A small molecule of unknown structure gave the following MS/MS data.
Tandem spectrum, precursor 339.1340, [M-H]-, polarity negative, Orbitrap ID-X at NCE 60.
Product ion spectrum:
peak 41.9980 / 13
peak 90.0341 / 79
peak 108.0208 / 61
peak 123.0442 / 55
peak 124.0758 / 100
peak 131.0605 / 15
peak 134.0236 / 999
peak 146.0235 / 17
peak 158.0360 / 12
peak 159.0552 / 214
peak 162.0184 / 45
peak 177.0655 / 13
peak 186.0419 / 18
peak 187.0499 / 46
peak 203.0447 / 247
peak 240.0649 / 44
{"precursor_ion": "C19H19N2O4-", "fragments": "203.0447 C10H7N2O3-; 159.0552 C9H7N2O-; 108.0208 C6H4O2-", "formula": "C19H20N2O4", "rdbe": "11", "groups": "phenol, methoxy, benzene ring, pyrazole", "smiles": "CCOc1ccc(-c2n[nH]c(C)c2Oc2cccc(OC)c2)c(O)c1"}
